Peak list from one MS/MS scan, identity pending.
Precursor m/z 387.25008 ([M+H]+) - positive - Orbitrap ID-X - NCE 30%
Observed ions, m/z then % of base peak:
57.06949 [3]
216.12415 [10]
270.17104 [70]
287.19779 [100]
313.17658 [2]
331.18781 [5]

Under [M+H]+, neutral M equals 387.25008 - 1.0073 = 386.2428 Da.
Even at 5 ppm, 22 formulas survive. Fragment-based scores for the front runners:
C20H30N6O2 -0.6 ppm, 100%
C11H32FN10O2P -0.9 ppm, 94%
C12H34N8O4S +1.1 ppm, 95%
C22H33F3O2 -1.2 ppm, 57%
C19H34N2O6 +2.9 ppm, 95%
Chosen: C20H30N6O2. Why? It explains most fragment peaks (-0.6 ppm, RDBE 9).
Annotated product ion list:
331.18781 C16H23N6O2+, loss of butene (C4H8)
287.19779 C15H23N6+, loss of C5H8O2 (Boc group as isobutene + CO2)
270.17104 C15H20N5+, loss of C5H11NO2
216.12415 C11H14N5+, loss of C9H17NO2
57.06949 C4H9+, loss of C16H22N6O2; butyl cation
Best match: Cc1nn(-c2nccnc2N2CCC(NC(=O)OC(C)(C)C)CC2)c(C)c1C [C20H30N6O2]
